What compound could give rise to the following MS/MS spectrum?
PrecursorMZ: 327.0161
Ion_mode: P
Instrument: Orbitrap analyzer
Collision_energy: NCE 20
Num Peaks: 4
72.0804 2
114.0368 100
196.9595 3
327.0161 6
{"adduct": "[M+H]+", "neutral_mass": "326.0088", "precursor_ion": "C13H16BrN2OS+", "formula": "C13H15BrN2OS", "groups": "amide, benzene ring, pyrrolidine, aryl bromide", "smiles": "Cc1ccc(C(=O)NC(=S)N2CCCC2)cc1Br", "name": "3-bromo-4-methyl-N-(1-pyrrolidinylcarbothioyl)benzamide"}
